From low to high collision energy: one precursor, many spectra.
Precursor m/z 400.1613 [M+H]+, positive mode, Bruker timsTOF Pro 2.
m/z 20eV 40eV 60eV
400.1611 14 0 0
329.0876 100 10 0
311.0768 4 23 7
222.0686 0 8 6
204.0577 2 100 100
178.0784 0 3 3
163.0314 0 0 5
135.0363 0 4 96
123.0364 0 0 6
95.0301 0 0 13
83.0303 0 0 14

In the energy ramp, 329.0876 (C16H14FN4OS+) starts as the base peak and 204.0577 (C10H7FN3O+) ends as it.
Q: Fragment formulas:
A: 329.0876 C16H14FN4OS+, 311.0768 C16H12FN4S+, 204.0577 C10H7FN3O+, 95.0301 C6H4F+
Q: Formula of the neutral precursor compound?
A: C20H22FN5OS
Q: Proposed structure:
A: Cc1nc(C(=O)NCC(c2cccs2)N2CCCC2)nn1-c1ccc(F)cc1
